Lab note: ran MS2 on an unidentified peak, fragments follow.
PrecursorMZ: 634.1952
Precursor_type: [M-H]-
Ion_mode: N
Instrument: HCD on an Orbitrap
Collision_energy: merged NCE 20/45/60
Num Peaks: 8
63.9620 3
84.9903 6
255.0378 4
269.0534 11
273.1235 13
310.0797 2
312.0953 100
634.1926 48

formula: C29H32F3N5O6S
groups: lactam, imide, sulfonamide, urea, benzene ring, piperidine, trifluoromethyl
smiles: Cc1cc(N2C(=O)NC(=O)C2(C)C)cc(C)c1CCS(=O)(=O)N1CCC2(CC1)N=C(c1ccc(OC(F)(F)F)cc1)NC2=O
